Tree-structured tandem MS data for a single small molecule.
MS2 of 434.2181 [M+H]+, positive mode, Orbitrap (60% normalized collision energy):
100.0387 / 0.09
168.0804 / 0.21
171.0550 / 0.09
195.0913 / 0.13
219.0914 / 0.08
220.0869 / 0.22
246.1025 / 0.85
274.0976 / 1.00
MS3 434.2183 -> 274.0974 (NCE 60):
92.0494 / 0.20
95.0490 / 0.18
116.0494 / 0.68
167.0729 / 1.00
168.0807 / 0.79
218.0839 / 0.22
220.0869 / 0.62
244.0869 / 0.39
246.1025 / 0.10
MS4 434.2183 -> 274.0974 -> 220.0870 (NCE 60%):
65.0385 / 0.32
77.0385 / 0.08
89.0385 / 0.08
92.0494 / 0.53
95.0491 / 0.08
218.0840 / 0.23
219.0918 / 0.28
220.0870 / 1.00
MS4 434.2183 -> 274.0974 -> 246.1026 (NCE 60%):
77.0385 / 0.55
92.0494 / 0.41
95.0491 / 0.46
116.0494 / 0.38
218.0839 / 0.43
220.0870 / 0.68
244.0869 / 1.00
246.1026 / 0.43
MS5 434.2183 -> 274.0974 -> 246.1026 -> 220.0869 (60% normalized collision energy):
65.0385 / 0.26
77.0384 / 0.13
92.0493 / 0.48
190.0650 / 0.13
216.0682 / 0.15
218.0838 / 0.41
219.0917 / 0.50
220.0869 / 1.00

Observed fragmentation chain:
C24H28N5O3+ -(C7H16N2O2)-> C17H12N3O+ -(CO)-> C16H12N3+ -(C2H2)-> C14H10N3+
Question: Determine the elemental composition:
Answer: C24H27N5O3
Question: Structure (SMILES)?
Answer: O=C(CCCCCCNC(=O)c1cnc(N(c2ccccc2)c2ccccc2)nc1)NO
